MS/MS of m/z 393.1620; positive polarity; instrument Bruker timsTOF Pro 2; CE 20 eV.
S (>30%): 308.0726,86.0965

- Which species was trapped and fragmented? [M+H]+
- Candidate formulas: C17H27Cl2FN4O (+0.3 ppm), C23H21FN2O3 (+2.8 ppm), C16H29N2O5PS (+3.2 ppm), C16H28ClF3O5 (-7.7 ppm); 128 CHNOPSFCl formulas within 10 ppm
- Deduce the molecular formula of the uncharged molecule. C23H21FN2O3
- Major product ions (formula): 308.0726 C18H11FNO3+; 86.0965 C5H12N+
- What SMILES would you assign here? O=C(Nc1ccccc1C(=O)N1CCCCC1)c1ccc(-c2ccccc2F)o1
- Library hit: 5-(2-fluorophenyl)-N-[2-(piperidine-1-carbonyl)phenyl]furan-2-carboxamide
